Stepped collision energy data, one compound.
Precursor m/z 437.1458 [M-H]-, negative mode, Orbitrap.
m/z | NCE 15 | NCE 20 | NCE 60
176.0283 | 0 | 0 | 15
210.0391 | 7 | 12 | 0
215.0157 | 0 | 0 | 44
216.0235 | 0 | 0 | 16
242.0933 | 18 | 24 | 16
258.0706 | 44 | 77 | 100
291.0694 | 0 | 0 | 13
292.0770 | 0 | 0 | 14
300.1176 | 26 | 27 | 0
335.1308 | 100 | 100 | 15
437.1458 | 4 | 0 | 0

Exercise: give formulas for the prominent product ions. 300.1176 C16H18N3OS-, 258.0706 C13H12N3OS-, 216.0235 C10H6N3OS-, 215.0157 C10H5N3OS-, 210.0391 C10H9FNOS-, 176.0283 C8H6N3S-
What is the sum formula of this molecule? C23H23FN4O2S
Resolved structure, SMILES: CCC(SC1=Nc2ccccc2C2=NC(C(C)C)C(=O)N12)C(=O)Nc1ccc(F)cc1
